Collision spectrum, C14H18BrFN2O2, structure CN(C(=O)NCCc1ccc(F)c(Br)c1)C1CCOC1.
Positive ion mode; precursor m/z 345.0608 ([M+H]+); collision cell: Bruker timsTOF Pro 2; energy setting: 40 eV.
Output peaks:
69.034 (2)[C4H5O+] 71.050 (25)[C4H7O+] 72.081 (5)[C4H10N+] 74.060 (95)[C3H8NO+] 82.065 (4)[C5H8N+]
84.081 (53)[C5H10N+] 100.040 (6)[C4H6NO2+] 100.077 (5)[C5H10NO+] 102.092 (68)[C5H12NO+] 121.046 (3)[C8H6F+]
122.054 (100)[C8H7F+] 128.071 (17)[C6H10NO2+] 200.971 (36)[C8H7BrF+] 345.062 (12)[C14H19BrFN2O2+]
